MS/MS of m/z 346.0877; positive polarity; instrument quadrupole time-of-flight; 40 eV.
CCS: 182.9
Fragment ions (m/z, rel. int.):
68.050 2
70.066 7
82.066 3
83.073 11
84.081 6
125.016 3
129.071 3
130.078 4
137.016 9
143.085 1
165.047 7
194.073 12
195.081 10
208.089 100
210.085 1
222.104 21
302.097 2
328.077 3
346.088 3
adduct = [M+H]+
formula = C15H20ClNO4S
smiles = O=C(O)CS(=O)(=O)CCN1CCC(c2ccc(Cl)cc2)CC1
name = 2-{2-[4-(4-chlorophenyl)piperidin-1-yl]ethanesulfonyl}acetic acid
